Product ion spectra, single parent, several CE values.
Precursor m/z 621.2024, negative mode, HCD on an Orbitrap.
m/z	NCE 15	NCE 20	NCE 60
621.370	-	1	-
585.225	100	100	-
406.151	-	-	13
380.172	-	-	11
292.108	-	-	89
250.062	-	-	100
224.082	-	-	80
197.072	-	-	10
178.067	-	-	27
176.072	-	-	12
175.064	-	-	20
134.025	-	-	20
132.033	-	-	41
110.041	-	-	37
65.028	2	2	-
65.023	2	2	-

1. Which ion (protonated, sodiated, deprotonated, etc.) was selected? [M+Cl]-
2. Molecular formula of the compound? C31H31FN6O5
3. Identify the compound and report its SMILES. C(=O)(Nc1ccc(Oc2ccnc3[nH]c(C(=O)NCCN4CCOCC4)cc23)cc1)C1(C(=O)Nc2ccc(F)cc2)CC1
4. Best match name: Tyrosine kinase inhibitor
